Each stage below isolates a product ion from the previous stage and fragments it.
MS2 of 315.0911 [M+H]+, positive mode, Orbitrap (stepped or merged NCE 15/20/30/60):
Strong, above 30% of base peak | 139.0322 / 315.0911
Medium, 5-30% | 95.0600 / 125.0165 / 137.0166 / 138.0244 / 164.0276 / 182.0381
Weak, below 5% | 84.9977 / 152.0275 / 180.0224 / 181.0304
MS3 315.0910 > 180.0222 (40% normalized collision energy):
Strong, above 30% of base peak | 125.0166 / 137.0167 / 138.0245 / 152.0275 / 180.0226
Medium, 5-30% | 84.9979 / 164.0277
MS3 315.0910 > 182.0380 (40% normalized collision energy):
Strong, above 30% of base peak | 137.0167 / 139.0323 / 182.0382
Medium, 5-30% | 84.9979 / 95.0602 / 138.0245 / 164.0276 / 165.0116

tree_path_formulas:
C15H15N4O2S+ -(C8H9NO)-> C7H6N3OS+
C15H15N4O2S+ -(C8H7NO)-> C7H8N3OS+
Q: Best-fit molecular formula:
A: C15H14N4O2S
Q: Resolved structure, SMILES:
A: COc1cccc(C=NNC(=O)c2c(C)nc3sccn23)c1
